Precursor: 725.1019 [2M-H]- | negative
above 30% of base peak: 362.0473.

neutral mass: 363.0543
formula: C14H18ClNO6S
precursor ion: C28H35Cl2N2O12S2-
fragments: 362.0473 C14H17ClNO6S-
instrument: Bruker timsTOF Pro 2
collision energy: 20 eV
ccs: 247.9
